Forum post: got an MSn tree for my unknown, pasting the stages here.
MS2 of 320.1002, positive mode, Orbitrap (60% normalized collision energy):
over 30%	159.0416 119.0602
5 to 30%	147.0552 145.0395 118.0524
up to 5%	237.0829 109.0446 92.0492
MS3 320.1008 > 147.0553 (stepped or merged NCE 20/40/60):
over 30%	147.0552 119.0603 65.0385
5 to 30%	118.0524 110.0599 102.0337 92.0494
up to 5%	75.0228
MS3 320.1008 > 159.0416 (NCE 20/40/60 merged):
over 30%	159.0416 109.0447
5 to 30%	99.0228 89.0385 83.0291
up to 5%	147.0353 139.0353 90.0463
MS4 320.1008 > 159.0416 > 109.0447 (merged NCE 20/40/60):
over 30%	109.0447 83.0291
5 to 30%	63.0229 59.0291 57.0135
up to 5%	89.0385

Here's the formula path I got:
C16H13F3N3O+ -(C8H6F3N)-> C8H7N2O+
C16H13F3N3O+ -(C8H7N3O)-> C8H6F3+ -(CF2)-> C7H6F+
1. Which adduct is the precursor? [M+H]+
2. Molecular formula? C16H12F3N3O
3. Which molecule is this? N-{[3-(TRIFLUOROMETHYL)PHENYL]METHYL}-1H-PYRROLO[2,3-B]PYRIDINE-3-CARBOXAMIDE
4. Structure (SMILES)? O=C(NCc1cccc(C(F)(F)F)c1)c1c[nH]c2ncccc12
